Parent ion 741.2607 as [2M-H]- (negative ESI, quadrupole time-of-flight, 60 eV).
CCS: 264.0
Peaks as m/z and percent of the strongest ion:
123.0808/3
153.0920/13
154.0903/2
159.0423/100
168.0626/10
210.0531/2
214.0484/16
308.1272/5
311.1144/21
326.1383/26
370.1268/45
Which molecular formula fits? C18H20F3NO4. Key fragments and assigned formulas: 370.1268 C18H19F3NO4-, 214.0484 C10H7F3NO-, 153.0920 C9H13O2-. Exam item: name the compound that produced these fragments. 2-(1-{6-oxaspiro[2.5]octan-1-yl}-N-{[4-(trifluoromethyl)phenyl]methyl}formamido)acetic acid. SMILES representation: O=C(O)CN(Cc1ccc(C(F)(F)F)cc1)C(=O)C1CC12CCOCC2.
